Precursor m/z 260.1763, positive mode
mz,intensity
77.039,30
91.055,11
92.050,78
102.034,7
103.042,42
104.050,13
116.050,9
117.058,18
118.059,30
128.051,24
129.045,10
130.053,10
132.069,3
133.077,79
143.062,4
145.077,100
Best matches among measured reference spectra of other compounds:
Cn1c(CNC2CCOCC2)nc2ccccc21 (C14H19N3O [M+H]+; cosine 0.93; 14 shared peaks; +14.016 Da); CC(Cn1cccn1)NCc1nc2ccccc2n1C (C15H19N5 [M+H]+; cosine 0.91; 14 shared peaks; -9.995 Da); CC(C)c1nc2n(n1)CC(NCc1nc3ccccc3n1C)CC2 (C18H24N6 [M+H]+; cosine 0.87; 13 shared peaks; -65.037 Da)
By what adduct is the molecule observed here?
[M+H]+
Candidate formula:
C15H21N3O
Assign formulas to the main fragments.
145.077 C9H9N2+, 133.077 C8H9N2+, 129.045 C8H5N2+, 128.051 C9H6N+, 77.039 C6H5+
Proposed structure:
Cn1c(CNCC2CCCOC2)nc2ccccc21
Name:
[(1-methyl-1H-1,3-benzodiazol-2-yl)methyl][(oxan-3-yl)methyl]amine
Instrument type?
Bruker timsTOF Pro 2
CE:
60 eV
CCS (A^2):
158.3
